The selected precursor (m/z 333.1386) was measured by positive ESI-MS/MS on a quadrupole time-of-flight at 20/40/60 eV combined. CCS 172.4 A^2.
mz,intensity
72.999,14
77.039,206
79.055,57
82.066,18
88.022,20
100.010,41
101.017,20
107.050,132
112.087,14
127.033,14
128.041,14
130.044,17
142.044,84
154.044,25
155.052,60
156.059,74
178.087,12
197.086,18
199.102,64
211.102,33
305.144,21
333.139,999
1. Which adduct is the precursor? [M+H]+
2. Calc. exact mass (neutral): 332.1307
3. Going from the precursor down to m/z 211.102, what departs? C7H6O2
4. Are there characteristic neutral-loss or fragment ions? 77.039 = phenyl
5. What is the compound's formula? C16H20N4O2S
6. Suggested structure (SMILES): CCc1nsc(N2CCN(C(=O)COc3ccccc3)CC2)n1
